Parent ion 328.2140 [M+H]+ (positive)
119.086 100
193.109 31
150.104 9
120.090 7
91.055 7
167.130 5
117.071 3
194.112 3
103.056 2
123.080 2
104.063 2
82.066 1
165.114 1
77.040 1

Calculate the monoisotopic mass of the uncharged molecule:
327.2059
Formulas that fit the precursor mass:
C18H25N5O (+2.5 ppm), C12H27F2N5O3 (-4.5 ppm), C11H30N5O4P (+9.7 ppm); 17 CHNOPSFCl formulas within 10 ppm
From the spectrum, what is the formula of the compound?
C18H25N5O
Which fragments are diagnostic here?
91.055 = benzyl/tropylium
What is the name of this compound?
N-[(2,4-dimethylphenyl)methyl]-4-(4-methyl-4H-1,2,4-triazol-3-yl)piperidine-1-carboxamide
Report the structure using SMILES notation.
Cn1cnnc1C1CCN(C(=O)NCc2ccc(C)cc2C)CC1
Instrument:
Bruker timsTOF Pro 2
Collision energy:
40 eV
CCS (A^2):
177.7
